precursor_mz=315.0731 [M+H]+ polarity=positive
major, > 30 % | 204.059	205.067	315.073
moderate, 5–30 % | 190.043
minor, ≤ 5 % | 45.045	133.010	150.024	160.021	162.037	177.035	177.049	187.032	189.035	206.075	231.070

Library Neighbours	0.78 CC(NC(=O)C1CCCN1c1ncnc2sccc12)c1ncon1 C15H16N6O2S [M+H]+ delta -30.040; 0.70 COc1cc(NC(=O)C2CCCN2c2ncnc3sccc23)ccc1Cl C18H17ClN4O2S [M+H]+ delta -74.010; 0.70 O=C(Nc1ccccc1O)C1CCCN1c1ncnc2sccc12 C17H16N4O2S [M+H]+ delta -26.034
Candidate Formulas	C15H14N4S2 (-0.5 ppm), C11H17ClF2N2O2S (-2.9 ppm), C12H15N2O6P (-3.0 ppm), C6H14F4N4O4S (-4.3 ppm); 37 CHNOPSFCl formulas within 5 ppm
Formula	C15H14N4S2
Smiles	c12c(sc3ncnc(NN=Cc4cccs4)c13)CCCC2
Instrument	Orbitrap ID-X
Collision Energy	merged NCE 20/45/60
